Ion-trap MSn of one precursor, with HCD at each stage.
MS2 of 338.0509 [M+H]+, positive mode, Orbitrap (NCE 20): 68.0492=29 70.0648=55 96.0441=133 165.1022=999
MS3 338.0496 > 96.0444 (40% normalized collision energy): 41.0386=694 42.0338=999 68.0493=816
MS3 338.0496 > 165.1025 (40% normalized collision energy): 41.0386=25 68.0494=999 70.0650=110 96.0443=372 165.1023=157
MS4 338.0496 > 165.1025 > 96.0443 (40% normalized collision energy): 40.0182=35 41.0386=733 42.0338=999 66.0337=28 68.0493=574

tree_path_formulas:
C14H17BrN3O2+ -(C9H11BrN2O)-> C5H6NO+
C14H17BrN3O2+ -(C5H4BrNO)-> C9H13N2O+ -(C4H7N)-> C5H6NO+
Formula	C14H16BrN3O2
Smiles	Cc1nc(CN2CCC(Oc3ccncc3Br)C2)co1
Name	3-bromo-4-({1-[(2-methyl-1,3-oxazol-4-yl)methyl]pyrrolidin-3-yl}oxy)pyridine
